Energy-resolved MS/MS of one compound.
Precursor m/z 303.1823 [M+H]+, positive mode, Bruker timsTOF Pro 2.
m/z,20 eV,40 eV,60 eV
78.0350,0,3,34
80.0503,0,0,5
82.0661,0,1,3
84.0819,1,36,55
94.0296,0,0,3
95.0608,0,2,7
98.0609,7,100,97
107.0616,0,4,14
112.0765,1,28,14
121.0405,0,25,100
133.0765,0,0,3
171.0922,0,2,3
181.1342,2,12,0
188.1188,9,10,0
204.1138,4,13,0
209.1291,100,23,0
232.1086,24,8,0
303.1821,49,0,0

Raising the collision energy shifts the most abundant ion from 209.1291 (C11H17N2O2+) to 121.0405 (C6H5N2O+).
fragments: 232.1086 C12H14N3O2+, 209.1291 C11H17N2O2+, 204.1138 C11H14N3O+, 181.1342 C10H17N2O+, 121.0405 C6H5N2O+, 112.0765 C6H10NO+, 107.0616 C6H7N2+, 98.0609 C5H8NO+
formula: C16H22N4O2
smiles: O=C(Nc1cccnc1)C1CCCN(C(=O)N2CCCC2)C1
name: N-(pyridin-3-yl)-1-(pyrrolidine-1-carbonyl)piperidine-3-carboxamide
